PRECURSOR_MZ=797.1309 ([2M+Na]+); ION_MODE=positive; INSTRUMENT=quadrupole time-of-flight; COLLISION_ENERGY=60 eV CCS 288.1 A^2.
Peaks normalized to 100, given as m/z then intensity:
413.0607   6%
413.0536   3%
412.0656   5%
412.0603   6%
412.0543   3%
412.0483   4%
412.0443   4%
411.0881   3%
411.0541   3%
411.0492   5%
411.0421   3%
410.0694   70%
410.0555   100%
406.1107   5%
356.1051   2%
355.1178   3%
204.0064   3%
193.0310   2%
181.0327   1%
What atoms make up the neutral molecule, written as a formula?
C18H17N3O3S2
functional_groups:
amide, methoxy, benzene ring, thiazole
Enter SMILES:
COc1ccc(-c2nc(C(=O)Nc3nc4c(s3)CCC4)cs2)cc1OC
